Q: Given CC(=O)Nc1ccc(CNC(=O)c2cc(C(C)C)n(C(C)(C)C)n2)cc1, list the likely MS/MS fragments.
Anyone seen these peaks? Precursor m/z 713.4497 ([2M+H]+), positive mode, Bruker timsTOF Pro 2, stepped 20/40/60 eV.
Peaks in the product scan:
strong (>30%): 148.077 [C9H10NO+] 357.229 [C20H29N4O2+]
medium (5-30%): 106.066 [C7H8N+] 210.162 [C11H20N3O+] 301.167 [C16H21N4O2+]
weak (<5%): 154.098 [C7H12N3O+] 137.071 [C7H9N2O+]
Ion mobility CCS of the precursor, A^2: 266.5
